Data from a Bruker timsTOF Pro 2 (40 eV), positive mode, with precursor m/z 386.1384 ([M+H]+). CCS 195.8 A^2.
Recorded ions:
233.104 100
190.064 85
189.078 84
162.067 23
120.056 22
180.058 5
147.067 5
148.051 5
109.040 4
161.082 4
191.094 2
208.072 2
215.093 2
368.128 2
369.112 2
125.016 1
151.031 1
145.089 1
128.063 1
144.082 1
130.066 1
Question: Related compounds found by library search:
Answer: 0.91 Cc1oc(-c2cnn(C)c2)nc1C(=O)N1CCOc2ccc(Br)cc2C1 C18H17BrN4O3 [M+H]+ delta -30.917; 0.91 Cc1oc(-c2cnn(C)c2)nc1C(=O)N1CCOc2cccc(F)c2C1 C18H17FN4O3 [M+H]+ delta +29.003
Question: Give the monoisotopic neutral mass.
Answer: 385.1306
Question: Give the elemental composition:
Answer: C19H20ClN5O2
Question: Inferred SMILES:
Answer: Cc1oc(-c2cnn(C)c2)nc1C(=O)N1CCNCC1c1cccc(Cl)c1
